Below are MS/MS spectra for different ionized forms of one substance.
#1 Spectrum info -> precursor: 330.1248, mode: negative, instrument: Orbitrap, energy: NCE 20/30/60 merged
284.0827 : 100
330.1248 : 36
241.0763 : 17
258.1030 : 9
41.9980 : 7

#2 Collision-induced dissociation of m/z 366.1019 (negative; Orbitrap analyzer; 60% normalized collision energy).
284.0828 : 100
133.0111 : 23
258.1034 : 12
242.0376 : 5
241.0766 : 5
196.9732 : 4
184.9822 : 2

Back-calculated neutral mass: 331.1321 from 330.1248 as [M-H]-; 331.1325 from 366.1019 as [M+Cl]-.
1. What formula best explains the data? C20H17N3O2
2. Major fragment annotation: from the [M-H]- precursor, 284.0827 C18H10N3O-, 258.1030 C17H12N3-, 241.0763 C17H9N2-, 41.9980 CNO-
3. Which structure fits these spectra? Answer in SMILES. c1(NC(=O)OCC)cccc(-c2nccc3c2[nH]c2ccccc23)c1
